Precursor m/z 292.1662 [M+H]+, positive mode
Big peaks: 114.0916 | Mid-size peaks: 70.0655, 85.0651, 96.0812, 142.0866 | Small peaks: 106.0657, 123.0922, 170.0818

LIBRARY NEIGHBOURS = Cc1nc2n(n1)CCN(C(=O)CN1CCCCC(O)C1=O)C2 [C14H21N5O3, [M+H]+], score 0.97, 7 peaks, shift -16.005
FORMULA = C15H21N3O3
FRAGMENTS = 142.0866 C7H12NO2+, 114.0916 C6H12NO+, 96.0812 C6H10N+, 85.0651 C5H9O+, 70.0655 C4H8N+
GROUPS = amide; lactam; alcohol; pyridine
SMILES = O=C(CN1CCCCC(O)C1=O)NCCc1cccnc1
INSTRUMENT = Bruker timsTOF Pro 2
COLLISION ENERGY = 40 eV
CCS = 159.6
